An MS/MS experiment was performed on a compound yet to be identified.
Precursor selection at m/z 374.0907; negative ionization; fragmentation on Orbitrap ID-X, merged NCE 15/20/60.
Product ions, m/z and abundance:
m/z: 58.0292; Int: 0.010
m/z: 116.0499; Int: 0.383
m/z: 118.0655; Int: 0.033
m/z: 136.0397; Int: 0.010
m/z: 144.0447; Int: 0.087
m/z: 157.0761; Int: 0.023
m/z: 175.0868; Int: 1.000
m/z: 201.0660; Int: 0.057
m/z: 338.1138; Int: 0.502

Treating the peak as [M+Cl]- leaves a neutral of 374.0907 - 34.9694 = 339.1213 Da.
Accurate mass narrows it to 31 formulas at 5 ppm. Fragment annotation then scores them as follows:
C16H19F2N3OS -1.2 ppm, 100%
C18H17N3O4 -1.8 ppm, 100%
C11H17N9O2S -3.8 ppm, 100%
Fragment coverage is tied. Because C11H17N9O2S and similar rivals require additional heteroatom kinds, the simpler C18H17N3O4 is chosen (-1.8 ppm; RDBE 12).
Working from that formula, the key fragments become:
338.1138 C18H16N3O4-, loss of hydrogen chloride (ClH)
201.0660 C11H9N2O2-, loss of C7H8ClNO2
175.0868 C10H11N2O-, loss of C8H6ClNO3
144.0447 C9H6NO-, loss of C9H11ClN2O3
116.0499 C8H6N-, loss of C10H11ClN2O4
The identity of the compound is CNC(=O)C1Cc2ccccc2N1C(=O)Nc1ccc2c(c1)OCO2, formula C18H17N3O4.
